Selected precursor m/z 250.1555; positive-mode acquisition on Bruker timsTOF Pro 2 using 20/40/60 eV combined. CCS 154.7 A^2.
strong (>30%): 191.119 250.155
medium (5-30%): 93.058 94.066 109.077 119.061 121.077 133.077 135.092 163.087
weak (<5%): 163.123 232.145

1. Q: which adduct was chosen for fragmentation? [M+H]+
2. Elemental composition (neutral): C13H19N3O2
3. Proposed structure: Cc1cnccc1N1CCCC(O)(CC(N)=O)C1
4. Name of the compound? 2-[3-hydroxy-1-(3-methylpyridin-4-yl)piperidin-3-yl]acetamide
